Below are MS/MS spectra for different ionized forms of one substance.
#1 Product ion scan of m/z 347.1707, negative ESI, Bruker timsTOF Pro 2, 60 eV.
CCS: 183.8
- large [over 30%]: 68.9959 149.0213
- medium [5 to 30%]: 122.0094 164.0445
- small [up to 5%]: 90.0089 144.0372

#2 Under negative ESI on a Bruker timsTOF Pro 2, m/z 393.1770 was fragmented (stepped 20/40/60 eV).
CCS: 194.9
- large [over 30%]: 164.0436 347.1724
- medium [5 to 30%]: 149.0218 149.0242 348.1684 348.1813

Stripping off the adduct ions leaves 348.1780 from 347.1707 as [M-H]-, 348.1788 from 393.1770 as [M+HCOO]-.
1. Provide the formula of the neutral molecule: C15H23F3N4O2
2. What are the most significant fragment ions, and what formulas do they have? from the [M+HCOO]- precursor, 348.1813 C15H23F3N4O2-; 347.1724 C15H22F3N4O2-; 164.0436 C5H5F3N3-
3. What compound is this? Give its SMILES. O1CC(C)(C)CCC1CCNC(=O)Nc1cn(C)nc1C(F)(F)F
